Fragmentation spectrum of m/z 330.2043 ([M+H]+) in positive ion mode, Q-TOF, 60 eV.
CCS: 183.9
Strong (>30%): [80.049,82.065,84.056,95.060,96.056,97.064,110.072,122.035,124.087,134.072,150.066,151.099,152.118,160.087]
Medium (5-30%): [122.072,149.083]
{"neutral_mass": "329.1964", "formula": "C16H23N7O", "precursor_ion": "C16H24N7O+", "fragments": "152.118 C8H14N3+, 124.087 C6H10N3+, 110.072 C5H8N3+, 96.056 C4H6N3+, 84.056 C3H6N3+", "smiles": "CCn1nc(NC(=O)C2Cn3c(C)nnc3CN2C)cc1C1CC1"}
